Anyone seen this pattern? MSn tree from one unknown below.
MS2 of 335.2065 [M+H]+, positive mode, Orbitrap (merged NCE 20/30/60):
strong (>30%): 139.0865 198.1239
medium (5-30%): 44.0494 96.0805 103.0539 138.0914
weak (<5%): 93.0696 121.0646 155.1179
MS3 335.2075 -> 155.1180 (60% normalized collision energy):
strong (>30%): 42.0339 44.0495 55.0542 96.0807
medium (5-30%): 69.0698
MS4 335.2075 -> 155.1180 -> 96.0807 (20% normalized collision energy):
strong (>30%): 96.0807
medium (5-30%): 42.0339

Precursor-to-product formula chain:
C17H27N4O3+ -(C9H12N2O2)-> C8H15N2O+ -(C2H5NO)-> C6H10N+
- From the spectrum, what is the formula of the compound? C17H26N4O3
- Report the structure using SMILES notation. CNC(=O)CN1CCC(NC(=O)N2CCC(c3ccco3)C2)CC1
